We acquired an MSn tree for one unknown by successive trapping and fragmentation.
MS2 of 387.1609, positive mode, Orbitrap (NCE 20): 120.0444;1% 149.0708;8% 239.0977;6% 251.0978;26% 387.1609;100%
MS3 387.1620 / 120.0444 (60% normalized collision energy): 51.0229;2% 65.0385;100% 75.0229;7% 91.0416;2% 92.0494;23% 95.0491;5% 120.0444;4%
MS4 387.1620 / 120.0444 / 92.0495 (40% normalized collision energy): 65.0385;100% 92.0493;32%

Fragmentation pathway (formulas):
C23H20FN4O+, minus C16H14FN3 gives C7H6NO+, minus CO gives C6H6N+
1. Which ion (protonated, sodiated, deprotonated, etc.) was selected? [M+H]+
2. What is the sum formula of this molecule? C23H19FN4O
3. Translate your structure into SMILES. O=C(Cc1cccnc1)NCc1cn(-c2ccccc2)nc1-c1ccc(F)cc1
